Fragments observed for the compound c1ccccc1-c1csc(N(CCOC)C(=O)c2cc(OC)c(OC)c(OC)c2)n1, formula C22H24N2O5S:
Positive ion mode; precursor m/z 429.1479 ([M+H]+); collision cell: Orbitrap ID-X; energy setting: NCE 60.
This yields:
195.066 100 C10H11O4+
185.081 16
167.071 10 C9H11O3+
152.047 38 C8H8O3+
139.076 27 C8H11O2+
124.052 16 C7H8O2+
109.065 9 C7H9O+
79.054 13 C6H7+
